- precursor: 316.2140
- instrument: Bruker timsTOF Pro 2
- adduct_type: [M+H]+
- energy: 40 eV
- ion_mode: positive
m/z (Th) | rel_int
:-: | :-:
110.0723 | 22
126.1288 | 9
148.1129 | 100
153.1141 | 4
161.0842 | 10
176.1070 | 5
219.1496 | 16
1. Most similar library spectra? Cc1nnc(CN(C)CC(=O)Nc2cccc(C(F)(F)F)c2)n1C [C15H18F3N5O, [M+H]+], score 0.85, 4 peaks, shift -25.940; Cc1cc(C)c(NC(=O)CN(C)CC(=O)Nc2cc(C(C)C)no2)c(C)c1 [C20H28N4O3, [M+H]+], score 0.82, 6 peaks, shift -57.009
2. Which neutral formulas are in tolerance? C17H25N5O (+2.6 ppm), C15H30N3O2P (-2.7 ppm), C11H27F2N5O3 (-4.7 ppm), C12H25F4N5 (+6.7 ppm), C14H29N5OS (-8.1 ppm); 10 CHNOPSFCl formulas within 10 ppm
3. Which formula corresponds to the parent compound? C17H25N5O
4. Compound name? 2-{[(4,5-dimethyl-4H-1,2,4-triazol-3-yl)methyl](methyl)amino}-N-(2,4,6-trimethylphenyl)acetamide
5. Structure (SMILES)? Cc1cc(C)c(NC(=O)CN(C)Cc2nnc(C)n2C)c(C)c1
